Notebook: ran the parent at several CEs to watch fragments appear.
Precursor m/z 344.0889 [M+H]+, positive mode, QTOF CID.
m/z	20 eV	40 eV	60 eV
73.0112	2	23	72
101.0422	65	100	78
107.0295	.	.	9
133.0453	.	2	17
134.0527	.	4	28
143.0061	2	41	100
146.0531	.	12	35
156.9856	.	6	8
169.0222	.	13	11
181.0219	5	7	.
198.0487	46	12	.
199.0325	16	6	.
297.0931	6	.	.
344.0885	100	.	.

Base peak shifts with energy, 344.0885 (C16H20ClFNO2S+) first, then 143.0061 (C7H5ClF+) at the top of the ramp.
Major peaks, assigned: 199.0325 C10H9ClFO+; 198.0487 C10H10ClFN+; 169.0222 C9H7ClF+; 146.0531 C10H7F+; 143.0061 C7H5ClF+; 134.0527 C9H7F+; 133.0453 C9H6F+; 101.0422 C5H9S+. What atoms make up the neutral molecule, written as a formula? C16H19ClFNO2S. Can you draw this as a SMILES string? CSC1(C(=O)NC2CCOC2c2ccc(Cl)c(F)c2)CCC1. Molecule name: rac-N-[(2R,3S)-2-(4-chloro-3-fluorophenyl)oxolan-3-yl]-1-(methylsulfanyl)cyclobutane-1-carboxamide.
